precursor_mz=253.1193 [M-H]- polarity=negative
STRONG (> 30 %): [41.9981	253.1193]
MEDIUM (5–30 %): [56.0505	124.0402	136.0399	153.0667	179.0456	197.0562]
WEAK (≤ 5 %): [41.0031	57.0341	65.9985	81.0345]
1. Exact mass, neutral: 254.1267
2. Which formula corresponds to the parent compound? C12H18N2O4
3. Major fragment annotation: 179.0456 C8H7N2O3-, 153.0667 C7H9N2O2-, 136.0399 C7H6NO2-, 124.0402 C6H6NO2-, 41.9981 CNO-
4. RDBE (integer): 5
5. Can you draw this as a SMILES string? CC(C)(C)OC(=O)N1CC2(CC(=O)CC(=O)N2)C1
6. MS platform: Orbitrap ID-X, MSn scans merged into one pseudo-MS2
7. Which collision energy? merged NCE 20/30/40/60
